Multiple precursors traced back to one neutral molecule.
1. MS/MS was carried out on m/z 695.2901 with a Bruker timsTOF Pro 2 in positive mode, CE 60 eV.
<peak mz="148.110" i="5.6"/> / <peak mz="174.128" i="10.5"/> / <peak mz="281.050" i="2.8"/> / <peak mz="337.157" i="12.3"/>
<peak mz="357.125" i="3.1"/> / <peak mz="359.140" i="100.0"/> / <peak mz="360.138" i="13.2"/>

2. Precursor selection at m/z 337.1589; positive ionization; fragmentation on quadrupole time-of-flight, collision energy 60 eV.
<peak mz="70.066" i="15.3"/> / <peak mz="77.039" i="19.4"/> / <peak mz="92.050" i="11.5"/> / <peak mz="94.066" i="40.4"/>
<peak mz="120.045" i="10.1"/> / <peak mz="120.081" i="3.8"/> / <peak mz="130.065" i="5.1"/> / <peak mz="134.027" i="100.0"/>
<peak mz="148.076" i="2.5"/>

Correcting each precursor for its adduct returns 336.1504 from 695.2901 as [2M+Na]+; 336.1516 from 337.1589 as [M+H]+.
What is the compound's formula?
C17H24N2O3S
Key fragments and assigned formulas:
from the [M+H]+ precursor, 134.027 C4H8NO2S+; 94.066 C6H8N+; 92.050 C6H6N+; 77.039 C6H5+; 70.066 C4H8N+
Predicted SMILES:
O=C(CCN1CCCS1(=O)=O)N(c1ccccc1)C1CCCC1
